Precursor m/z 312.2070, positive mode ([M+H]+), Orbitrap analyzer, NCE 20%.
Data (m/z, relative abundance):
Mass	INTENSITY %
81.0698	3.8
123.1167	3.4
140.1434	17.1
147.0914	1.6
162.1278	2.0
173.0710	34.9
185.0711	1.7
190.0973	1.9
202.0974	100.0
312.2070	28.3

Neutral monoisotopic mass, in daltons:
311.1998
Loss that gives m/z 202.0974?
C8H14
Molecular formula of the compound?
C19H25N3O
Assigned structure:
Cn1ccc2ccc(NC(=O)N3CC4CCCCCCC43)cc21
